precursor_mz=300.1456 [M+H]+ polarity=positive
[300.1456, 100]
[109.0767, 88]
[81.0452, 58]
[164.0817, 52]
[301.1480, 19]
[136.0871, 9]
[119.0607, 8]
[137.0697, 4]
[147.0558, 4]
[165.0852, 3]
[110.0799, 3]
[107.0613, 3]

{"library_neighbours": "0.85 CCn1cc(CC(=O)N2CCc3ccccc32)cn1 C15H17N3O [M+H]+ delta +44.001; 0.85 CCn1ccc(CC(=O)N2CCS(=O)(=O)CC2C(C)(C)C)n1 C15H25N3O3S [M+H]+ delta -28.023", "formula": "C15H17N5O2", "smiles": "CCn1cc(CC(=O)Nc2cn(C)nc2-c2ccco2)cn1", "instrument": "Bruker timsTOF Pro 2", "collision_energy": "stepped 20/40/60 eV", "ccs": "181.6"}
